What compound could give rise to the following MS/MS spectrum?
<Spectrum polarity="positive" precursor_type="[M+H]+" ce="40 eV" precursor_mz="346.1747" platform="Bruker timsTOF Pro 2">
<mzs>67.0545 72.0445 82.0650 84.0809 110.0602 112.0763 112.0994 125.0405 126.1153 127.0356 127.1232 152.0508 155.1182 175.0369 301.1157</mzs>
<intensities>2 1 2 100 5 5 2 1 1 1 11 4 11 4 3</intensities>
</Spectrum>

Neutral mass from [M+H]+: 346.1747 - 1.0073 = 345.1674 Da.
Of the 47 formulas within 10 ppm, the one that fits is C16H22F3N3O2 (+2.9 ppm, RDBE 6).
Annotated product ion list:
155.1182 C8H15N2O+, loss of C8H8F3NO
127.1232 C7H15N2+, loss of C9H8F3NO2
112.0763 C6H10NO+, loss of C10H13F3N2O
110.0602 C6H8NO+, loss of C10H15F3N2O
84.0809 C5H10N+, loss of C11H13F3N2O2; tetrahydropyridinium (piperidine type)
So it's CN(C)C1CCCN(C(=O)NCc2c(F)cccc2OC(F)F)C1, which fits C16H22F3N3O2.
